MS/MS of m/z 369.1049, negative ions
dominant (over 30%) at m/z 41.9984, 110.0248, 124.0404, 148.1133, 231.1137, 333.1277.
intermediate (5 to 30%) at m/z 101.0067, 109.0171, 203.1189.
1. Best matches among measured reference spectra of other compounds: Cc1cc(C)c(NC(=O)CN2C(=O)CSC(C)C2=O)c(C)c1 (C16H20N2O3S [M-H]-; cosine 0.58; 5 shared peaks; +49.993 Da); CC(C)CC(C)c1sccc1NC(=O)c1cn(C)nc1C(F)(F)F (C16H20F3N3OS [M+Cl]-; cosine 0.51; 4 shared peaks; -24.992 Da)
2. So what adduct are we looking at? [M+Cl]-
3. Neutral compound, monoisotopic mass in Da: 334.1351
4. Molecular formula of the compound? C17H22N2O3S
5. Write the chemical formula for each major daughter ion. 333.1277 C17H21N2O3S-, 124.0404 C6H6NO2-, 110.0248 C5H4NO2-
6. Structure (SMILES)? CCCCc1ccc(NC(=O)CN2C(=O)CSC(C)C2=O)cc1
7. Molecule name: N-(4-butylphenyl)-2-(2-methyl-3,5-dioxothiomorpholin-4-yl)acetamide
8. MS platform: Orbitrap ID-X, MSn scans merged into one pseudo-MS2
9. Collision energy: merged NCE 15/20/40/60
